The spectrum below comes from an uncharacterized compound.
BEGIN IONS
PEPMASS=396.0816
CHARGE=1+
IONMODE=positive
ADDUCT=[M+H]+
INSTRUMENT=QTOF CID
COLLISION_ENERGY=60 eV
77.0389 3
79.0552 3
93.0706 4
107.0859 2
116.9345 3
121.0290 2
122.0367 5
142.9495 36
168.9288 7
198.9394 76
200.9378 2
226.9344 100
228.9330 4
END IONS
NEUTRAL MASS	395.0732
PRECURSOR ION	C18H23BrNO4+
FRAGMENTS	226.9344 C8H4BrO3+, 198.9394 C7H4BrO2+, 168.9288 C6H2BrO+, 142.9495 C5H4Br+, 122.0367 C7H6O2+
DIAGNOSTIC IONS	77.0389 = phenyl
FORMULA	C18H22BrNO4
RDBE	8
GROUPS	amide; benzene ring; aryl bromide
SMILES	O=C(NCC1(C2CCCCO2)CCC1)c1cc2c(cc1Br)OCO2
